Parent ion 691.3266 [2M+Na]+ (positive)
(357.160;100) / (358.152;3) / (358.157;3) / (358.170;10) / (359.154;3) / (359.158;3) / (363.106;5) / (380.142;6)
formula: C18H23FN2O3
instrument: Bruker timsTOF Pro 2
collision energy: 40 eV
ccs: 244.1
